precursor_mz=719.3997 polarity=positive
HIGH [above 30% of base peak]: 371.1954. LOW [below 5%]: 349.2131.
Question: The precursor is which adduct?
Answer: [2M+Na]+
Question: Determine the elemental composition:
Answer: C19H28N2O4
Question: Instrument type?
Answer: Bruker timsTOF Pro 2
Question: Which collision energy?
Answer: stepped 20/40/60 eV
Question: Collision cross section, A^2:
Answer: 267.3
